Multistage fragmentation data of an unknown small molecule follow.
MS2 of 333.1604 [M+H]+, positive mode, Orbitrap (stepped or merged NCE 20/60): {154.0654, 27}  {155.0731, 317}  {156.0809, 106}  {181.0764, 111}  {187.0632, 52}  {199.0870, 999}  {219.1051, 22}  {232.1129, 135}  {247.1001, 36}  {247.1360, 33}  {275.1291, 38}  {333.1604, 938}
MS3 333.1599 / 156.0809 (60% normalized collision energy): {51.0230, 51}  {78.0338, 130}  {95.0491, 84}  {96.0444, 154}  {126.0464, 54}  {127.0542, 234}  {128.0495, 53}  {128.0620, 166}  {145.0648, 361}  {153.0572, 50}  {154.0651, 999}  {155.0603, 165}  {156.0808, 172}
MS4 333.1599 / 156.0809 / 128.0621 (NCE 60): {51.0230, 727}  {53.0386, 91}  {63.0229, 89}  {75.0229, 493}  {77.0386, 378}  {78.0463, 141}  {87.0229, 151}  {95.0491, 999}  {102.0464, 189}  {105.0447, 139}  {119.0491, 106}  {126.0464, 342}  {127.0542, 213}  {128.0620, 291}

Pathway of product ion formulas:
C21H21N2O2+, minus C10H11NO2 gives C11H10N+, minus CH2N gives C10H8+
Question: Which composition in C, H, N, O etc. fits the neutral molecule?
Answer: C21H20N2O2
Question: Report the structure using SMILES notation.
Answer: COc1cccc(C(C)NC(=O)c2ccc(-c3ccncc3)cc2)c1
Question: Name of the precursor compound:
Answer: ROCK inhibitor-2
